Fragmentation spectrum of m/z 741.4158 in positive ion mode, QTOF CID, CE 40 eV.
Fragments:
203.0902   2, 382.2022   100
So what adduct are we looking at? [2M+Na]+
What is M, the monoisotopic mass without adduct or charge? 359.2121
Formula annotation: C19H26FN5O
Give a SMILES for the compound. CN(C)CCn1ccc(NC(=O)N2CCCC2Cc2ccc(F)cc2)n1
